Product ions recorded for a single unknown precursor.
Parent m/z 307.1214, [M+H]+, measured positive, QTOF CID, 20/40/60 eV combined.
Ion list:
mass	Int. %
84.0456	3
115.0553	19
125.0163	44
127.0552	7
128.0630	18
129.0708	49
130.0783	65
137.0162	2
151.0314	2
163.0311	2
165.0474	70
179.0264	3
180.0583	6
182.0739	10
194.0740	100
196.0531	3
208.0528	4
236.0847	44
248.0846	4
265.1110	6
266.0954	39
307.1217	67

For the [M+H]+ case the neutral comes to 307.1214 - 1.0073 = 306.1141 Da.
Accurate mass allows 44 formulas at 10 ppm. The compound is C16H19ClN2O2 (+2.0 ppm, 8 rings plus double bonds).
Major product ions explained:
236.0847 C13H15ClNO+, loss of C3H5NO
194.0740 C11H13ClN+, loss of C5H7NO2
182.0739 C10H13ClN+, loss of C6H7NO2
165.0474 C10H10Cl+, loss of C6H10N2O2
130.0783 C10H10+, loss of C6H10ClN2O2
129.0708 C10H9+, loss of C6H11ClN2O2
128.0630 C10H8+, loss of C6H12ClN2O2
125.0163 C7H6Cl+, loss of C9H14N2O2; chlorobenzyl
115.0553 C9H7+, loss of C7H13ClN2O2
Candidate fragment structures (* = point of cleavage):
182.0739 *N1CCCC1c1ccccc1Cl
165.0474 *CCCC(*)c1ccccc1Cl
125.0163 *C(*)c1ccccc1Cl
We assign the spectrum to 1-{3-[2-(2-chlorophenyl)pyrrolidine-1-carbonyl]azetidin-1-yl}ethan-1-one, formula C16H19ClN2O2, SMILES CC(=O)N1CC(C(=O)N2CCCC2c2ccccc2Cl)C1.
Similar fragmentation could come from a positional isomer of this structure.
